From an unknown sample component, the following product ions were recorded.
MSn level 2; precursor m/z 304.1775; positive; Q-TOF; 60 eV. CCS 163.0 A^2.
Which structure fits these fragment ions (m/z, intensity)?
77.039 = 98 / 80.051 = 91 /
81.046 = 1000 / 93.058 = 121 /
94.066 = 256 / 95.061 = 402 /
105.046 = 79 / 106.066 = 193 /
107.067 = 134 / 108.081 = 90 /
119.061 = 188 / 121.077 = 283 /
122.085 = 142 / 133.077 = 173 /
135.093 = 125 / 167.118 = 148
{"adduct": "[M+H]+", "formula": "C15H21N5O2", "smiles": "Cn1nccc1C1OCCCC1CNC(=O)Cn1cccn1"}
